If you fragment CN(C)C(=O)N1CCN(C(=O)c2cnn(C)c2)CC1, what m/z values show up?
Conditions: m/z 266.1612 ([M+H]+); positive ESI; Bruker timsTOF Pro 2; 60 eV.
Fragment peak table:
LARGE, above 30% of base peak: m/z 109.0400
MEDIUM, 5-30%: m/z 72.0444 / 82.0290
SMALL, below 5%: m/z 81.0456
Ion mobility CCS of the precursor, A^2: 156.4
